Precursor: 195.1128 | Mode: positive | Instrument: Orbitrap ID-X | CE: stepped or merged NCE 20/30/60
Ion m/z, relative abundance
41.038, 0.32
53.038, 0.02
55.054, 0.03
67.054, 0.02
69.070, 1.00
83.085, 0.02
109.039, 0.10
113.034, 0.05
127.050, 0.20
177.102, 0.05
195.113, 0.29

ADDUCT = [M+H]+
FORMULA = C10H14N2O2
FRAGMENTS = 177.102 C10H13N2O+; 127.050 C5H7N2O2+; 109.039 C5H5N2O+; 69.070 C5H9+; 41.038 C3H5+
SMILES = Cc1cc(C(=O)O)nn1C(C)C1CC1
